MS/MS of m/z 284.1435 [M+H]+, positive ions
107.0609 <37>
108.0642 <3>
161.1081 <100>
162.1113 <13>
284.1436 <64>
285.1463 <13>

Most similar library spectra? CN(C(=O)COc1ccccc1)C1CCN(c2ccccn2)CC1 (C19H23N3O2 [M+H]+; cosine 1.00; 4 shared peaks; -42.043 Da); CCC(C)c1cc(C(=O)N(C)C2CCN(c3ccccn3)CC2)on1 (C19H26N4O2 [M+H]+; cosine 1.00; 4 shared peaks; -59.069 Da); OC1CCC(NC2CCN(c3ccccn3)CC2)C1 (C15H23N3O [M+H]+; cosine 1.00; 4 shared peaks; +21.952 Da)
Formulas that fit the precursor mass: C13H21N3O2S (+2.7 ppm), C10H20ClF2N5 (-4.6 ppm), C10H19F2N3O4 (+6.6 ppm), C15H19F2NO2 (-7.6 ppm), C10H25N3O2S2 (-9.2 ppm); 19 CHNOPSFCl formulas within 10 ppm
What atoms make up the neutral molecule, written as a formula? C13H21N3O2S
Fragment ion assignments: 161.1081 C10H13N2+, 107.0609 C6H7N2+
Key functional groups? sulfonamide, pyridine, piperidine
What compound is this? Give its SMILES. O=S(C)(=O)N(CC)C1CCN(c2ccccn2)CC1
Which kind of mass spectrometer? Bruker timsTOF Pro 2
Collision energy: 20 eV
CCS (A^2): 160.0
